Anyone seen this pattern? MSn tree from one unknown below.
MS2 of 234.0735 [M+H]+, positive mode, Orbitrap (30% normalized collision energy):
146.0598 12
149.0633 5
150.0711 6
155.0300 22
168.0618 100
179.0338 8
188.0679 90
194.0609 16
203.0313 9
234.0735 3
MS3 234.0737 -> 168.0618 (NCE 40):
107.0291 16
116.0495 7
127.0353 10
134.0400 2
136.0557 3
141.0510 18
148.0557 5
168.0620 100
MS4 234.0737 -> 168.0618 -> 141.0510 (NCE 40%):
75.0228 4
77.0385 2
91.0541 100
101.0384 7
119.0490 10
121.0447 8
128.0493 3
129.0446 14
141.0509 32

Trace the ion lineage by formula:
C10H11F3NO2+ -(CH3FO2)-> C9H8F2N+ -(CHN)-> C8H7F2+
Formula: C10H10F3NO2
Smiles: CNC(C(=O)O)c1ccccc1C(F)(F)F
Name: 2-(methylamino)-2-[2-(trifluoromethyl)phenyl]acetic acid
